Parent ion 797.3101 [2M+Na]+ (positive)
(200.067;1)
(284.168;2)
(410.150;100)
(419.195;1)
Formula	C20H22FN3O4
Rdbe	11
Smiles	O=C(CN1CCOc2cc(F)ccc21)NC1CCN(C(=O)c2ccco2)CC1
Instrument	Bruker timsTOF Pro 2
Collision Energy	stepped 20/40/60 eV
Ccs	270.8
